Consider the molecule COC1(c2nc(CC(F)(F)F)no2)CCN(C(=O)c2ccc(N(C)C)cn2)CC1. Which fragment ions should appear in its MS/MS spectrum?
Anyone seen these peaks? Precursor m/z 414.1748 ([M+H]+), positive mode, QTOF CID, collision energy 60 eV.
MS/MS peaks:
# peak_mz,Rel. Int.,Ion
79.042,7,
80.050,6,C5H6N+
81.058,6,
92.050,6,C6H6N+
93.058,8,
94.066,12,C6H8N+
95.063,5,
104.050,3,C7H6N+
106.053,18,
121.077,100,C7H9N2+
149.071,8,C8H9N2O+
CCS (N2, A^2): 194.7
